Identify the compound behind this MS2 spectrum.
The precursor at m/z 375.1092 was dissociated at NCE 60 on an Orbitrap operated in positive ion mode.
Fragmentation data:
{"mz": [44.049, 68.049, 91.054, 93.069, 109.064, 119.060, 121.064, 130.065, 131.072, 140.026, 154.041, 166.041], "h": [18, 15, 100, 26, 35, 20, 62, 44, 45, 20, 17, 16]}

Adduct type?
[M+H]+
Monoisotopic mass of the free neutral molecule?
374.1033
Which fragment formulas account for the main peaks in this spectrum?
140.026 C7H7ClN+; 131.072 C9H9N+; 130.065 C9H8N+; 121.064 C8H9O+; 109.064 C7H9O+; 93.069 C7H9+; 91.054 C7H7+; 44.049 C2H6N+
Which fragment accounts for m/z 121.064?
C8H9O+
Fragment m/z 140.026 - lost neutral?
C12H13NO4
Give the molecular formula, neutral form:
C19H19ClN2O4
Enter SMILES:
c1cccc(C)c1OCC(=O)NCC1CN(c2cccc(Cl)c2)C(=O)O1
